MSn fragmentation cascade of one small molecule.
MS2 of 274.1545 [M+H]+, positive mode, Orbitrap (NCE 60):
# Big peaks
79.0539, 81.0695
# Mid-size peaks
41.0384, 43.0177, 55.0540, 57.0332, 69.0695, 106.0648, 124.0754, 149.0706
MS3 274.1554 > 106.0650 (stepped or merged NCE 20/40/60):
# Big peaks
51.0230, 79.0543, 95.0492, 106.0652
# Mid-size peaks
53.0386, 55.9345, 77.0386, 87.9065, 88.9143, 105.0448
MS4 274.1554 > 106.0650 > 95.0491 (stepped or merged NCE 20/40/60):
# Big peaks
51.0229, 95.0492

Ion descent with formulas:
C15H20N3O2+ -(C8H12N2O2)-> C7H8N+
MolecularFormula: C15H19N3O2. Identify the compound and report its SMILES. Cc1cc(C)nc(-c2noc(C3CCCOCC3)n2)c1.
